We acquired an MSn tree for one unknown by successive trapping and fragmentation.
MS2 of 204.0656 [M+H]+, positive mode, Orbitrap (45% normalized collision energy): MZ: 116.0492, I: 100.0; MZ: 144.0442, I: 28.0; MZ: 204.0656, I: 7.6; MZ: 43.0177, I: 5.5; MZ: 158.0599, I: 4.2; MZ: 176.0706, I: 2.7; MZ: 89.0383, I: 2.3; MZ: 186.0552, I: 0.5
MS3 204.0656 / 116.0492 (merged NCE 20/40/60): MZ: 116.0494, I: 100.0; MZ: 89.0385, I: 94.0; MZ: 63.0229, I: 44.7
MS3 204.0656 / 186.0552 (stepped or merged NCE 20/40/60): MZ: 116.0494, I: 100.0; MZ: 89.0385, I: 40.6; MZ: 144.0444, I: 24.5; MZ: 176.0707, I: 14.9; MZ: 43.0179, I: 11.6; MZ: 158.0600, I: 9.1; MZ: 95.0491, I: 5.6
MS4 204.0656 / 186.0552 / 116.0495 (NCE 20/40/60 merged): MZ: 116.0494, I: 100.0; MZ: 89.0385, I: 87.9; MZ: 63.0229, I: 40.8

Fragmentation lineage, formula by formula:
C11H10NO3+, minus C3H4O3 gives C8H6N+
C11H10NO3+, minus H2O gives C11H8NO2+, minus C3H2O2 gives C8H6N+
FORMULA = C11H9NO3
SMILES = Cc1oc(-c2ccccc2)nc1C(=O)O
